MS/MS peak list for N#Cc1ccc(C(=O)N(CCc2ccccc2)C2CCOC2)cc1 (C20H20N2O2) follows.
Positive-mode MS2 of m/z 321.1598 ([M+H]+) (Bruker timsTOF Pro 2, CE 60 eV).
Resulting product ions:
{"Mz": [77.039,79.054,102.034,103.055,105.070,130.030],
 "height": [78,54,16,57,100,6],
 "ann": ["C6H5+","C6H7+","C7H4N+","C8H7+","C8H9+","C8H4NO+"]}
Ion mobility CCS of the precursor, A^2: 177.8
